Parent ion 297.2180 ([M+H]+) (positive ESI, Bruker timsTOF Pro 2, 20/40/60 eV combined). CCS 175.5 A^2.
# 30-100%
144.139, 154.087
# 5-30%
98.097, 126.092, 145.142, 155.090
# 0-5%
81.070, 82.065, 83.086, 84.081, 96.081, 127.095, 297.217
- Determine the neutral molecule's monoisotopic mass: 296.2100
- Formula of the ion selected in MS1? C16H29N2O3+
- Can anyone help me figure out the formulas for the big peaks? 154.087 C8H12NO2+, 144.139 C8H18NO+, 126.092 C7H12NO+, 98.097 C6H12N+, 83.086 C6H11+
- Composition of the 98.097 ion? C6H12N+
- Product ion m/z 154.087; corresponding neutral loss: C8H17NO
- Are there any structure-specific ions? 84.081 = tetrahydropyridinium (piperidine type)
- Suggest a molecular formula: C16H28N2O3
- rdbe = 4
- Detected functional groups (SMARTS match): amide; lactam; alcohol; piperidine
- SMILES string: O=C1NCCCCC1CC(=O)N1CCC(CCCO)CC1
